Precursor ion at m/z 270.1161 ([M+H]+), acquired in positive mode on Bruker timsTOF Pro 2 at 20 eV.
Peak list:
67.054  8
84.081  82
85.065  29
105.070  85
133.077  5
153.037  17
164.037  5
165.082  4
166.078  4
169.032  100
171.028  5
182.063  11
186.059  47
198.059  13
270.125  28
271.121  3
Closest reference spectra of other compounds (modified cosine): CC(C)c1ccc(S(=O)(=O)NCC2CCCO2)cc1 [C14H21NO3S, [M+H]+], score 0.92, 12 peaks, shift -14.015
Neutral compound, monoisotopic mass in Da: 269.1086
Possible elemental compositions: C11H13F2N5O (0.0 ppm), C13H19NO3S (+1.0 ppm), C14H12FN5 (+4.3 ppm), C9H18F2N3O2P (-6.1 ppm); 17 CHNOPSFCl formulas within 10 ppm
Deduce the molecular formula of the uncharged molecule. C13H19NO3S
Exercise: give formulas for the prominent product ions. 169.032 C8H9O2S+; 105.070 C8H9+; 84.081 C5H10N+
Canonical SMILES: Cc1ccc(S(=O)(=O)NCC2CCCO2)cc1C
Name: 3,4-dimethyl-N-[(oxolan-2-yl)methyl]benzene-1-sulfonamide
